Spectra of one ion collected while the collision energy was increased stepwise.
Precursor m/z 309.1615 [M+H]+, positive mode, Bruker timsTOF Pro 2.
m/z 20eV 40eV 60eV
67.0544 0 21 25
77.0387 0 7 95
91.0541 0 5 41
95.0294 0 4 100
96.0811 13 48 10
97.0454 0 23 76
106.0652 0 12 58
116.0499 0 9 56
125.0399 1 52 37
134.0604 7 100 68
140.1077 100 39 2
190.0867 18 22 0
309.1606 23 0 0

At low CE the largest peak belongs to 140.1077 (C8H14NO+); by high CE, 95.0294 (C6H4F+) is largest.
Top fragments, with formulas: 190.0867 C11H12NO2+, 140.1077 C8H14NO+, 134.0604 C8H8NO+, 125.0399 C7H6FO+, 116.0499 C8H6N+, 106.0652 C7H8N+, 97.0454 C6H6F+, 96.0811 C6H10N+. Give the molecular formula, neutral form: C16H21FN2O3. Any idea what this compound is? 2-(2-fluorophenoxy)-1-{3-[(oxan-4-yl)amino]azetidin-1-yl}ethan-1-one. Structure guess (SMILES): O=C(COc1ccccc1F)N1CC(NC2CCOCC2)C1.
